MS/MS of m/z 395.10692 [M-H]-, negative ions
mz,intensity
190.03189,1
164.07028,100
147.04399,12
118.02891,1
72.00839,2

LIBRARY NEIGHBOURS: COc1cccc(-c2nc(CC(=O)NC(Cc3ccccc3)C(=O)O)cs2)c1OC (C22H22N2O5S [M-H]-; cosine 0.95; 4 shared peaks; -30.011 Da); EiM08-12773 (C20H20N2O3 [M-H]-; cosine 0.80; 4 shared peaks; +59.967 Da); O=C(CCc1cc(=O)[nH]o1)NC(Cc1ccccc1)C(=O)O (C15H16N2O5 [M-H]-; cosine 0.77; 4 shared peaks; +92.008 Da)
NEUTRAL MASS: 396.1144
FORMULA: C21H20N2O4S
SMILES: COc1ccccc1-c1nc(CC(=O)NC(Cc2ccccc2)C(=O)O)cs1
INSTRUMENT: Orbitrap ID-X
COLLISION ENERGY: NCE 30%
